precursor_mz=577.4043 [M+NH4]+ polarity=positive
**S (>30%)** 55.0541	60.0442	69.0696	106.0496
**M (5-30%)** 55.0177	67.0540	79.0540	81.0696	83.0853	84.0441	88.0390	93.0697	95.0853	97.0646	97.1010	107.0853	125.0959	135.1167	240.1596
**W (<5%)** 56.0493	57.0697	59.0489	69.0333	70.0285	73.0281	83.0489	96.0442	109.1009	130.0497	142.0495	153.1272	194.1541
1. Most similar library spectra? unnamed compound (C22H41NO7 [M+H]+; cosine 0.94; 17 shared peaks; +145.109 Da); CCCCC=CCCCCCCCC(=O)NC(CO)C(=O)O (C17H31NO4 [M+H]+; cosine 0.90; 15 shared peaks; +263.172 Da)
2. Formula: C29H53NO9
3. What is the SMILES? CC(C)CCCCC(CC(=O)NC(CO)C(=O)O)OC(=O)CC(CCC(C)C)OC(=O)CC(O)CCC(C)C
4. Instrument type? Orbitrap ID-X
5. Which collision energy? NCE 60
